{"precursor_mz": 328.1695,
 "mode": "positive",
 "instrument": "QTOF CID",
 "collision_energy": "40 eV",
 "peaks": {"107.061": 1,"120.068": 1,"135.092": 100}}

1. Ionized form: [M+H]+
2. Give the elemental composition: C15H25N3O3S
3. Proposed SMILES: n1c(CN(C)S(=O)(=O)CCC2CCCO2)cn2c1CCCC2
